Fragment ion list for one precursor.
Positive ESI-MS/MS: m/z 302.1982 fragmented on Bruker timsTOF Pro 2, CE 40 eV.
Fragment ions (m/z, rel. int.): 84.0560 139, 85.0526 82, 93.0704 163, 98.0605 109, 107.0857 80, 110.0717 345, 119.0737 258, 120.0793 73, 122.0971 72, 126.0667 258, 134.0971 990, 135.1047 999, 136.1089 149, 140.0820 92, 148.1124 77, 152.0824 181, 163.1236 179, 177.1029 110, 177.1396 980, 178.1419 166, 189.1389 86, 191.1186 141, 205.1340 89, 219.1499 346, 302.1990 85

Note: [M+H]+ assumed; M = 302.1982 - 1.0073 = 301.1909 Da.
10 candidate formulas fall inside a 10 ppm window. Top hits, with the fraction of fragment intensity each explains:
C8H25ClFN9 +1.2 ppm, 59%
C13H24FN5O2 -1.6 ppm, 84%
C16H23N5O +2.2 ppm, 94%
C14H28N3O2P -3.3 ppm, 84%
C13H27N5OS -9.0 ppm, 81%
Fragment-based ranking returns C16H23N5O; error = +2.2 ppm, RDBE = 8.
Candidate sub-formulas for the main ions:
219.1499 C13H19N2O+, loss of C3H5N3
177.1396 C11H17N2+, loss of C5H7N3O
135.1047 C9H13N+, loss of C7H11N4O
134.0971 C9H12N+, loss of C7H12N4O
126.0667 C5H8N3O+, loss of C11H16N2
119.0737 C8H9N+, loss of C8H15N4O
110.0717 C5H8N3+, loss of C11H16N2O
Suggested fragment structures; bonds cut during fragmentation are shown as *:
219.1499 *C1CN(Cc2cccc(C(C)C)n2)CCO1
135.1047 *Cc1cccc(C(C)C)n1
134.0971 *Cc1cccc(C(C)C)n1
119.0737 *c1cccc(C(C)C)n1
Annotated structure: 2-(4-methyl-4H-1,2,4-triazol-3-yl)-4-{[6-(propan-2-yl)pyridin-2-yl]methyl}morpholine (C16H23N5O), CC(C)c1cccc(CN2CCOC(c3nncn3C)C2)n1
